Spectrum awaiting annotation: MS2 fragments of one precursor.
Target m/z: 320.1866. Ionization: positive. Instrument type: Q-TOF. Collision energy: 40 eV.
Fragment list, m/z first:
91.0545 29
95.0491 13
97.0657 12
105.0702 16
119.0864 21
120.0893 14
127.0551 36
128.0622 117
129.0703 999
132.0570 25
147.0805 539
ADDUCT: [M+H]+
NEUTRAL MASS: 319.1784
FORMULA: C18H25NO4
RDBE: 7
SMILES: CC(C)c1ccccc1C(=O)NCC(C(=O)O)C1CCOCC1
NAME: 2-(oxan-4-yl)-3-{[2-(propan-2-yl)phenyl]formamido}propanoic acid
